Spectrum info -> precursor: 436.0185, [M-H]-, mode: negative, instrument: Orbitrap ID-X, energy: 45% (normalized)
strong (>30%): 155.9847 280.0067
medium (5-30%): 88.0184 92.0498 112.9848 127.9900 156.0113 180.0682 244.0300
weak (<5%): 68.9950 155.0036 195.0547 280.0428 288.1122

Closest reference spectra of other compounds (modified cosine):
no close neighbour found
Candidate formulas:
C26H9ClFNO3 (+0.6 ppm), C22H10F2NO5P (-1.6 ppm), C18H16ClN3O4S2 (-3.0 ppm), C26H12ClNO2S (-4.5 ppm); 160 CHNOPSFCl formulas within 5 ppm
Which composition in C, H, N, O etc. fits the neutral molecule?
C18H16ClN3O4S2
How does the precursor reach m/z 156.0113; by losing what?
C12H9ClN2O2S
functional_groups:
aniline nitrogen, sulfonamide, benzene ring, aryl chloride
Structure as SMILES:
c1ccccc1NS(=O)(=O)c1cc(S(=O)(=O)Nc2ccccc2)c(N)cc1Cl
